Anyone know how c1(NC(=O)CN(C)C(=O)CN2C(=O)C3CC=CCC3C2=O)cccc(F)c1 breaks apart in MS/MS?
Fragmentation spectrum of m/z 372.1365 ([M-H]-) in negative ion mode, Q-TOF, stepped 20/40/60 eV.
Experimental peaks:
110.041  80; 150.056  22; 181.078  100; 261.089  35; 372.137  61
CCS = 182.4
